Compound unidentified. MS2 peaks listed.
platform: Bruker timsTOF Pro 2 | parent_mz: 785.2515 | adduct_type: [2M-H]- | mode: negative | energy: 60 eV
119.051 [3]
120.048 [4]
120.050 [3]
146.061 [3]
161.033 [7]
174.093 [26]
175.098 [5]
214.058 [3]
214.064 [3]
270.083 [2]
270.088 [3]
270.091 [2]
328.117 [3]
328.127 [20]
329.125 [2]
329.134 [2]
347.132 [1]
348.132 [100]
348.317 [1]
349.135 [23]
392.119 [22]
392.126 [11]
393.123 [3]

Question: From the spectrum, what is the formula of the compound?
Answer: C19H18F3N3O3
Question: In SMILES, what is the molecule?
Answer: O=C(O)c1ccc(C(=O)NC2CCN(c3ccc(C(F)(F)F)cn3)CC2)cc1
